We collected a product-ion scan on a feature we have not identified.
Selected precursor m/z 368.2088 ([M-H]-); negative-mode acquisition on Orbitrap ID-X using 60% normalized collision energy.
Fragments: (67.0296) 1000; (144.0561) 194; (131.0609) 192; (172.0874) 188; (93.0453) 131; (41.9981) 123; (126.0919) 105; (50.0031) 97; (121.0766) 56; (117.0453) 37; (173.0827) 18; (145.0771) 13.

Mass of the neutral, [M-H]- basis: 368.2088 + 1.0073 = 369.2161 Da
Against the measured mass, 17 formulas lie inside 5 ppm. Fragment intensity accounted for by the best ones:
C20H27N5O2 -1.1 ppm, 99%
C15H28ClN9 +1.2 ppm, 89%
C11H29FN9O2P -1.4 ppm, 80%
C15H27F4N5O +2.4 ppm, 70%
C17H28FN5O3 -4.2 ppm, 99%
Rather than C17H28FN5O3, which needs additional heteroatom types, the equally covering C20H27N5O2 is selected (-1.1 ppm, RDBE 10).
The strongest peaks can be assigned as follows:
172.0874 C10H10N3-, loss of C10H16N2O2
144.0561 C8H6N3-, loss of C12H20N2O2
131.0609 C8H7N2-, loss of C12H19N3O2
93.0453 C5H5N2-, loss of C15H21N3O2
67.0296 C3H3N2-, loss of C17H23N3O2
Portions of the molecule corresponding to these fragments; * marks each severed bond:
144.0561 *c1cccnc1-n1ccnc1
67.0296 *n1ccnc1
Confirmed: C1(C(=O)NC(C)CC(=O)NCc2cccnc2-n2ccnc2)CCCCC1 (C20H27N5O2).
